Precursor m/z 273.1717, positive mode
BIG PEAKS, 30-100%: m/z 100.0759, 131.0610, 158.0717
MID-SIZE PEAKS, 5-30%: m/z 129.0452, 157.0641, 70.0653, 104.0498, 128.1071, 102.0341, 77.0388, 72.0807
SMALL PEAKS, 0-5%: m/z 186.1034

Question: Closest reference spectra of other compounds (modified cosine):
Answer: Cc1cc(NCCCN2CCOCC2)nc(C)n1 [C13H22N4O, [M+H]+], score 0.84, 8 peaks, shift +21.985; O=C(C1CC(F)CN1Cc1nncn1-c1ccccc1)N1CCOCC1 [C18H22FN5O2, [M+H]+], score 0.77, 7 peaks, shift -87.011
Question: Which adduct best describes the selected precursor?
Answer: [M+H]+
Question: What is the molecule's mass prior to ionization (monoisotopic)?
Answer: 272.1637
Question: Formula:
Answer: C15H20N4O
Question: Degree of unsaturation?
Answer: 8
Question: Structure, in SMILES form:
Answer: c1ccc2c(NCCCN3CCOCC3)ncnc2c1
Question: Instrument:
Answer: Bruker timsTOF Pro 2
Question: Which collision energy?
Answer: 60 eV
Question: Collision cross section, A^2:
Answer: 161.9
